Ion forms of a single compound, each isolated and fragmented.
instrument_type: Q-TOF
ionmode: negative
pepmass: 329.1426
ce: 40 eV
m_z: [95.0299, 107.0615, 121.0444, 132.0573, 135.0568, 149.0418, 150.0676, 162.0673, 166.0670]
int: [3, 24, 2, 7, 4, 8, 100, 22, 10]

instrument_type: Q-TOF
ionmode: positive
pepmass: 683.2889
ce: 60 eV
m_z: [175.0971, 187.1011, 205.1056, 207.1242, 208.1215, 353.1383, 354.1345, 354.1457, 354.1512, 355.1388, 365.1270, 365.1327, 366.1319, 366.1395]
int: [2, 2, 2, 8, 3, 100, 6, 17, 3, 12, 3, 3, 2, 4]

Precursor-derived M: 330.1499 from 329.1426 as [M-H]-, 330.1498 from 683.2889 as [2M+Na]+.
- what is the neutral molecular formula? C17H19FN4O2
- Fragmentation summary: from the [M-H]- precursor, 166.0670 C9H9FNO-; 162.0673 C8H8N3O-; 150.0676 C7H8N3O-; 149.0418 C9H6FO-; 107.0615 C6H7N2-
- Assigned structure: C1CC1c1cc(C(=O)NCC(Cc2ccc(F)cc2)C(N)=O)n[nH]1
- Compound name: 3-[(5-cyclopropyl-1H-pyrazol-3-yl)formamido]-2-[(4-fluorophenyl)methyl]propanamide
